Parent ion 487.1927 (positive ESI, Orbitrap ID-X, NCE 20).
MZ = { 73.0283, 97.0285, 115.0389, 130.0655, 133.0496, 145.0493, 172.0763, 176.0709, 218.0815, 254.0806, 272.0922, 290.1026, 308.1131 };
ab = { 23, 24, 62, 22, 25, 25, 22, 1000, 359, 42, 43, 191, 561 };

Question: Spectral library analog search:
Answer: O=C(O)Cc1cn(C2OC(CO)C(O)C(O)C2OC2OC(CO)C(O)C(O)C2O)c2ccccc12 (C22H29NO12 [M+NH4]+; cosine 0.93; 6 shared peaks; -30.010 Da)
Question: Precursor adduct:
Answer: [M+NH4]+
Question: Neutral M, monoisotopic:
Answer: 469.1584
Question: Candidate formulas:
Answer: C21H27NO11 (+1.0 ppm), C18H19F4N9O2 (-1.9 ppm), C20H23ClF3N7O (-3.4 ppm), C15H29ClN7O6P (-3.6 ppm); 140 CHNOPSFCl formulas within 5 ppm
Question: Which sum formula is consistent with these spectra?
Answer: C21H27NO11
Question: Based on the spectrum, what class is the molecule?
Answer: Indolyl carboxylic acids and derivatives
Question: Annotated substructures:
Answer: carboxylic acid; alcohol; glycoside; benzene ring; indole
Question: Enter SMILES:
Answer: O=C(O)Cc1cn(C2OCC(O)C(O)C2OC2OC(CO)C(O)C(O)C2O)c2ccccc12
